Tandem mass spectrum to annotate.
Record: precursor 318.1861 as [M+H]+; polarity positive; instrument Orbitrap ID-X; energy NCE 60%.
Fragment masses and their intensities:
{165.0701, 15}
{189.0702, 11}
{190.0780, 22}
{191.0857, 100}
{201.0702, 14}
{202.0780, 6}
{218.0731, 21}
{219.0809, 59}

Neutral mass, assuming [M+H]+: 318.1861 - 1.0073 = 317.1788 Da.
We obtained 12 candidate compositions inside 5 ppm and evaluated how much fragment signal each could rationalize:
C14H25ClFN5 +1.8 ppm, 24%
C22H23NO +2.7 ppm, 100%
C12H24FN7S -3.1 ppm, 6%
C14H24F5NO +3.2 ppm, 94%
C12H21F2N7O +4.0 ppm, 80%
Assigned: C22H23NO; ppm error +2.7; rings + double bonds 12.
Key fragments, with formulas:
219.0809 C16H11O+, loss of C6H13N
218.0731 C16H10O+, loss of C6H14N
191.0857 C15H11+, loss of C7H13NO
190.0780 C15H10+, loss of C7H14NO
165.0701 C13H9+, loss of C9H15NO
Identity: (E/Z)-BCI, C22H23NO, structure O=C1C(=Cc2ccccc2)C(NC2CCCCC2)c2ccccc21.
What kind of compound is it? Benzenoids > Indanes > Indanones
